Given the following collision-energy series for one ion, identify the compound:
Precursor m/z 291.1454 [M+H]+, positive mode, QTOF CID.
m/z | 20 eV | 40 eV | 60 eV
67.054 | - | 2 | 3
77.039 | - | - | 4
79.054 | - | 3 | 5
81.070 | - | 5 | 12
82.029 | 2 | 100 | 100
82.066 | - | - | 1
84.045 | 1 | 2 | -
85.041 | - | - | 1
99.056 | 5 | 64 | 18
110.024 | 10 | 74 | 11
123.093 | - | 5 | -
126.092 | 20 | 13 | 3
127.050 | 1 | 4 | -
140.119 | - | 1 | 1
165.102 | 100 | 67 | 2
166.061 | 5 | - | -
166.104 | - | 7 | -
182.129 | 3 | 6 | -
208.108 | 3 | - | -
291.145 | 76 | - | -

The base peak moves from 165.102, C9H13N2O+, at the lowest energy to 82.029, C4H4NO+, at the highest.
1. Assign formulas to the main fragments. 165.102 C9H13N2O+; 126.092 C7H12NO+; 110.024 C5H4NO2+; 99.056 C4H7N2O+; 82.029 C4H4NO+; 81.070 C6H9+
2. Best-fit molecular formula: C14H18N4O3
3. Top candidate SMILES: Cc1nnc(CC2CCC(NC(=O)c3conc3C)C2)o1
